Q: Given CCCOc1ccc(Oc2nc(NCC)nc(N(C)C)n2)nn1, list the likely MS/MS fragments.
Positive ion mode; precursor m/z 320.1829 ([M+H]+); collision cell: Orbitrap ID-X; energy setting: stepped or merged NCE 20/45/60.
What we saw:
msms = [(320.1829, 100, "C14H22N7O2+"), (96.0552, 48), (71.0600, 28), (275.1249, 17, "C12H15N6O2+"), (97.0392, 16, "C4H5N2O+"), (166.1084, 16, "C7H12N5+"), (165.0768, 14, "C7H9N4O+"), (114.0658, 13), (69.0079, 13), (68.0239, 13), (72.0440, 7), (250.1297, 6), (207.1239, 5), (190.0720, 5), (233.0781, 4, "C9H9N6O2+"), (137.0454, 3, "C5H5N4O+"), (82.0521, 3, "C4H6N2+"), (162.0406, 2)]
